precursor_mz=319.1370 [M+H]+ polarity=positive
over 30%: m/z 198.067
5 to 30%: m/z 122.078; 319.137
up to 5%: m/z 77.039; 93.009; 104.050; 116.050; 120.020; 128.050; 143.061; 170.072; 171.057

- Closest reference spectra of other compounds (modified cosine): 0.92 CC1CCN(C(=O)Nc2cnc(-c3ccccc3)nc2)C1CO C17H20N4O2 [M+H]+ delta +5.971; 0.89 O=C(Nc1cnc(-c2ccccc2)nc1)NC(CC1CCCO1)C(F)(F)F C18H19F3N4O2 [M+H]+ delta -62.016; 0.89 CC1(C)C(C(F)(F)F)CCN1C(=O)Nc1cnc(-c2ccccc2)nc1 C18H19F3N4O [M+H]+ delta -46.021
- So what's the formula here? C16H16F2N4O
- Formula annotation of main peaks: 198.067 C11H8N3O+, 122.078 C5H10F2N+, 120.020 C5H2N3O+
- SMILES: O=C(Nc1cnc(-c2ccccc2)nc1)N1CCCC1C(F)F
- MS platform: Bruker timsTOF Pro 2
- CE: stepped 20/40/60 eV
- CCS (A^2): 174.6
